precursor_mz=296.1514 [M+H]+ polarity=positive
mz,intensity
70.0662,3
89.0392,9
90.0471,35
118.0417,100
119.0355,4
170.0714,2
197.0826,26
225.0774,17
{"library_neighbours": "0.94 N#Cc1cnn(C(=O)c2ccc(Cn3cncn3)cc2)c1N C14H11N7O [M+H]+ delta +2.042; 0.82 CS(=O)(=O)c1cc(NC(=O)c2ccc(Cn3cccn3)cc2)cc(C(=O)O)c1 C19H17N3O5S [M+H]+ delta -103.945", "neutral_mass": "295.1433", "formula": "C16H17N5O", "diagnostic_ions": "70.0662 = pyrrolinium (proline/pyrrolidine immonium)", "rdbe": "11", "smiles": "N#Cc1cnn(C(=O)c2ccc(CN3CCCC3)cc2)c1N", "name": "5-amino-1-{4-[(pyrrolidin-1-yl)methyl]benzoyl}-1H-pyrazole-4-carbonitrile", "instrument": "Bruker timsTOF Pro 2", "collision_energy": "40 eV", "ccs": "170.2"}
